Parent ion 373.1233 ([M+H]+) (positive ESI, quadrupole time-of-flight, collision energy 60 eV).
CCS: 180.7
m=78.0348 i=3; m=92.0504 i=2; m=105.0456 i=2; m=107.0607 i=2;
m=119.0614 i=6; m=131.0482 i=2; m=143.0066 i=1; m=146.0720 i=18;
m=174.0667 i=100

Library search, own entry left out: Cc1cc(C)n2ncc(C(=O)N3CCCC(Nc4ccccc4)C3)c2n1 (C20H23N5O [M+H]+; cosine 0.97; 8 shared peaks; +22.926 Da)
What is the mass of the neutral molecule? 372.1153
Possible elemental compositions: C12H17F5N6S (+1.3 ppm), C16H21FN2O5S (+1.4 ppm), C19H18ClFN4O (+1.9 ppm), C18H19F3O5 (-6.5 ppm); 128 CHNOPSFCl formulas within 10 ppm
Top-ranked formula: C19H18ClFN4O
Assign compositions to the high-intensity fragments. 174.0667 C9H8N3O+
SMILES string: Cc1cc(C)n2ncc(C(=O)N(Cc3c(F)cccc3Cl)C3CC3)c2n1
Chemical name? N-[(2-chloro-6-fluorophenyl)methyl]-N-cyclopropyl-5,7-dimethylpyrazolo[1,5-a]pyrimidine-3-carboxamide
